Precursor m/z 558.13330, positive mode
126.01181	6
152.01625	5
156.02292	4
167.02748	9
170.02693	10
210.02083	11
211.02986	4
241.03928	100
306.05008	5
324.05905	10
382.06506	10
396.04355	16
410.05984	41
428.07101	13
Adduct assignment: [M+H]+. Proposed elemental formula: C21H27N5O9S2. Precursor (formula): C21H28N5O9S2+. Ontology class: Organoheterocyclic compounds > Lactams > Beta lactams. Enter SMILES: COCC1=C(C(=O)OC(C)OC(=O)OC(C)C)N2C(=O)C(NC(=O)C(=NOC)c3csc(N)n3)C2SC1. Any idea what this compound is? cefpodoxime proxetil. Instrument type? Orbitrap ID-X. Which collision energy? 15% (normalized).
